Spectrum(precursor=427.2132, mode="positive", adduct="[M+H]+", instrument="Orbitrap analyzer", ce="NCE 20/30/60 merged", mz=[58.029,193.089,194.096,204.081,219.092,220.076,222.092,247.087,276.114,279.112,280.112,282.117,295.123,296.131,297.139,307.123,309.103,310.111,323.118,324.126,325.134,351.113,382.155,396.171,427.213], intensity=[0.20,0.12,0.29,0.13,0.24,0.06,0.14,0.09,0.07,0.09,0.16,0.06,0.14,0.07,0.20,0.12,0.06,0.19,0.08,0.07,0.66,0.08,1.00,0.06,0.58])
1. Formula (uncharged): C26H26N4O2
2. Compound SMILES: CNC(=O)c1ccc2c(C(=Nc3cccc(CN(C)C)c3)c3ccccc3)c(O)[nH]c2c1
3. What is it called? MEK inhibitor
